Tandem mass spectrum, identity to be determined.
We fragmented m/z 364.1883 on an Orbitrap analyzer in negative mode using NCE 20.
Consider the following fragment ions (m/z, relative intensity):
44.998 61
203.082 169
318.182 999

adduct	[M+HCOO]-
formula	C17H25N3O3
groups	amide; urea; benzene ring
smiles	CCCNC(=O)c1cccc(NC(=O)N2CCOCC(C)C2)c1
